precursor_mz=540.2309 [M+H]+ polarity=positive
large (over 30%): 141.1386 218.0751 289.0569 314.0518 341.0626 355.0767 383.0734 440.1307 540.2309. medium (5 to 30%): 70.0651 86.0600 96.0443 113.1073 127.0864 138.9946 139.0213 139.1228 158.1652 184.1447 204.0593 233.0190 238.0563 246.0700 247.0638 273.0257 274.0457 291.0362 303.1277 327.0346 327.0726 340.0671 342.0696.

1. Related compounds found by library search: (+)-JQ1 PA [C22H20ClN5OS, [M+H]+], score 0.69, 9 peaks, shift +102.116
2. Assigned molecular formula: C27H34ClN7OS
3. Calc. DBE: 14
4. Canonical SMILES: Cc1sc2c(c1C)C(c1ccc(Cl)cc1)=NC(CC(=O)NCCCN1CCN(C)CC1)c1nnc(C)n1-2
5. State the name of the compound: JQ-35, (S)-
6. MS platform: Orbitrap ID-X
7. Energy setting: NCE 20/45/60 merged
